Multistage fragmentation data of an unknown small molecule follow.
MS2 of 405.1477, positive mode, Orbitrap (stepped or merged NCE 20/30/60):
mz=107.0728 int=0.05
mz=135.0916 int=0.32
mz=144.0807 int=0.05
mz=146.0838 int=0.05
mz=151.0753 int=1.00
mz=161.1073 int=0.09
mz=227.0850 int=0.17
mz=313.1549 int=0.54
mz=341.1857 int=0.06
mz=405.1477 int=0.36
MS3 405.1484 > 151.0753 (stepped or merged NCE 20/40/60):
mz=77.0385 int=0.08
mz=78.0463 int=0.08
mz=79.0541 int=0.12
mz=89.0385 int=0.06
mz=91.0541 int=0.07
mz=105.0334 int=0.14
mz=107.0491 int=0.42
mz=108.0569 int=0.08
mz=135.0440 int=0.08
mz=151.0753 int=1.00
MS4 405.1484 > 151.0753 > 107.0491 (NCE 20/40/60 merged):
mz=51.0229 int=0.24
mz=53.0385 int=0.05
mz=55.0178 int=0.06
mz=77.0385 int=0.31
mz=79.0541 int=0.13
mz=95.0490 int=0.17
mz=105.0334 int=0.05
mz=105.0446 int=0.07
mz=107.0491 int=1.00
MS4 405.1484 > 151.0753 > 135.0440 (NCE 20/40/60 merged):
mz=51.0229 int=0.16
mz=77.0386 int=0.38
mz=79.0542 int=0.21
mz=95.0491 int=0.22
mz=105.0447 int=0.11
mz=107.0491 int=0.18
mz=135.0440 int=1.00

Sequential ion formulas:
C20H25N2O5S+ -(C11H14N2O3S)-> C9H11O2+ -(C2H4O)-> C7H7O+
C20H25N2O5S+ -(C11H14N2O3S)-> C9H11O2+ -(CH4)-> C8H7O2+
Q: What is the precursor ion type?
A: [M+H]+
Q: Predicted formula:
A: C20H24N2O5S
Q: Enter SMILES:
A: COc1ccc(CC(=O)Nc2cc(N3CCCS3(=O)=O)ccc2C)cc1OC
